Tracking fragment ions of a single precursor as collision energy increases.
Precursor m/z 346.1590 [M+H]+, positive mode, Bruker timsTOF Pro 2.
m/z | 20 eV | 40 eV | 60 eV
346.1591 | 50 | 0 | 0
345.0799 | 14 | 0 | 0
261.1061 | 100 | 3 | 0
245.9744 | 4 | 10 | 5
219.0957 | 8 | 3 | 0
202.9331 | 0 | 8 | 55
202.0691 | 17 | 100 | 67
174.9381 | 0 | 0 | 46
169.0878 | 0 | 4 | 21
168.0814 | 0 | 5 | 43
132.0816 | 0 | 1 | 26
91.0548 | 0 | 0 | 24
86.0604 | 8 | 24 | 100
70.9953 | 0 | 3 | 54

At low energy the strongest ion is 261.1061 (C14H17N2OS+), but at high energy 86.0604 (C4H8NO+) outgrows it.
Q: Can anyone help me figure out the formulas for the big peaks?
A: 261.1061 C14H17N2OS+, 91.0548 C7H7+, 86.0604 C4H8NO+
Q: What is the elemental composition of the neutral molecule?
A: C18H23N3O2S
Q: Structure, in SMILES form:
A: c1(CCc2nc(CNC(=O)CC3COCCN3)cs2)ccccc1
